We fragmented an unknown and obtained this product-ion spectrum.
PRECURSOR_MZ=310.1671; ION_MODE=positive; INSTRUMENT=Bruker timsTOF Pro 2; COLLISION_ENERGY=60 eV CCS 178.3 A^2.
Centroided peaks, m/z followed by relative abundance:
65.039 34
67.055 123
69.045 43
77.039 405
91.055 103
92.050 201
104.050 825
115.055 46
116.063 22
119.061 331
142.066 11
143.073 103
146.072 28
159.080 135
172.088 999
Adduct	[M+H]+
Formula	C17H19N5O
Smiles	N#CC1(C(=O)NCCc2nc(-c3ccccc3)n[nH]2)CCCC1
